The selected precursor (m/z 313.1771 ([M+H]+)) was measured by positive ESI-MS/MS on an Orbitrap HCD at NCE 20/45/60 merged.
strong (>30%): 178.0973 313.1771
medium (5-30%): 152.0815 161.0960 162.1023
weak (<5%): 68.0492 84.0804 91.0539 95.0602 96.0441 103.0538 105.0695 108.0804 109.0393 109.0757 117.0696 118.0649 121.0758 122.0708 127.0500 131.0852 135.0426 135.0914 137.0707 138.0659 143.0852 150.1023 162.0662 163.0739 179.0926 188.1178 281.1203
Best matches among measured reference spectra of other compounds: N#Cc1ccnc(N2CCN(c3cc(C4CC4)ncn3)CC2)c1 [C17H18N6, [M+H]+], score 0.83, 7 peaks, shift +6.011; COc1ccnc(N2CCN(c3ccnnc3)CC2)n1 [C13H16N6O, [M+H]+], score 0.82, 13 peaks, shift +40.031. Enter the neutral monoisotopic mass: 312.1699. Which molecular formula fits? C16H20N6O. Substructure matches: methoxy; piperazine; pyrimidine. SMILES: COc1ccnc(N2CCN(c3cc(C4CC4)ncn3)CC2)n1.
